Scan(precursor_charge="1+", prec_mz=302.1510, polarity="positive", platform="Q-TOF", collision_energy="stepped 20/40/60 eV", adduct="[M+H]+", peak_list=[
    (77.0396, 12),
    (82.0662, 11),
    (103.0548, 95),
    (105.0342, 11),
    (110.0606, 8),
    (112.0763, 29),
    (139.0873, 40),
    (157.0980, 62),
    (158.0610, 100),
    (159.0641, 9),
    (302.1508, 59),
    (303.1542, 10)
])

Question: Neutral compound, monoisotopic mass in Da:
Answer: 301.1426
Question: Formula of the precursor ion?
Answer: C16H20N3O3+
Question: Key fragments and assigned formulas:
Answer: 158.0610 C10H8NO+; 157.0980 C7H13N2O2+; 139.0873 C7H11N2O+
Question: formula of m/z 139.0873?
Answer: C7H11N2O+
Question: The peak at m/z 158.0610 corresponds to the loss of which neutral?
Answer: C6H12N2O2
Question: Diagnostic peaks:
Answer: 77.0396 = phenyl
Question: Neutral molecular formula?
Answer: C16H19N3O3
Question: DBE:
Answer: 9
Question: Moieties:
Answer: amide; alcohol; tertiary amine; benzene ring; piperidine
Question: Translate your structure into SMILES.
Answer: NC(=O)C1(O)CCCN(Cc2ncc(-c3ccccc3)o2)C1
